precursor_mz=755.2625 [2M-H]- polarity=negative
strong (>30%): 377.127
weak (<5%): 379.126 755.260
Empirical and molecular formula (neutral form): C19H23ClN2O4. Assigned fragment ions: 377.127 C19H22ClN2O4-. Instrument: Bruker timsTOF Pro 2. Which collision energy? 20 eV. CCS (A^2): 262.2.
